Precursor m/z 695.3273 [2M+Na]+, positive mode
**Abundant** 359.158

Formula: C17H24N2O5
Instrument: Bruker timsTOF Pro 2
Collision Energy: stepped 20/40/60 eV
Ccs: 275.6
